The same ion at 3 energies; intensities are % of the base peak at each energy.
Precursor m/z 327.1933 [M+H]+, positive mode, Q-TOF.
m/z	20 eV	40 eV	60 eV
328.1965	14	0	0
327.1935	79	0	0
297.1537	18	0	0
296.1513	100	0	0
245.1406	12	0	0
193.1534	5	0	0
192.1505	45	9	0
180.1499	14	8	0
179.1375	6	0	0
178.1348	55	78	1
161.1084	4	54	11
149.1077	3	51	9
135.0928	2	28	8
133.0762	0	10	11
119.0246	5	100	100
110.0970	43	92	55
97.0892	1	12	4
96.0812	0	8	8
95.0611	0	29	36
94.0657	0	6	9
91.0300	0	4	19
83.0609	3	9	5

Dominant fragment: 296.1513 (C16H18N5O+) at low energy, 119.0246 (C6H3N2O+) at high energy.
- Annotate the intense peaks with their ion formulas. 296.1513 C16H18N5O+; 245.1406 C13H17N4O+; 192.1505 C11H18N3+; 180.1499 C10H18N3+; 178.1348 C10H16N3+; 161.1084 C10H13N2+; 149.1077 C9H13N2+; 135.0928 C8H11N2+
- Which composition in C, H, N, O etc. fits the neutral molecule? C17H22N6O
- Structure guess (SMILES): CN1CCCC(CNC(=O)c2c[nH]c(C#N)c2)C1c1ccnn1C
